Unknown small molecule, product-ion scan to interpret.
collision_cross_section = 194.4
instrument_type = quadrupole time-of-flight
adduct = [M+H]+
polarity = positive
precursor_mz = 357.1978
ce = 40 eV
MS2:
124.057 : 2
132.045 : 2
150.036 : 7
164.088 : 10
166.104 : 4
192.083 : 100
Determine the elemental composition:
C21H25FN2O2
What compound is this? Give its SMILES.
O=C(Nc1ccc(CCCCO)cc1)c1ccc(N2CCCC2)c(F)c1
